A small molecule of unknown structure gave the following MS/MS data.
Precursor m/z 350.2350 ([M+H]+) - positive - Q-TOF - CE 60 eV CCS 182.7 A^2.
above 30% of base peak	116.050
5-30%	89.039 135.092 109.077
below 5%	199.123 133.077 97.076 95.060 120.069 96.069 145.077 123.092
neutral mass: 349.2266
precursor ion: C21H28N5+
formula: C21H27N5
smiles: c1(C)cn2c(n1)CCC(NC1CCN(Cc3ccc(C#N)cc3)CC1)C2
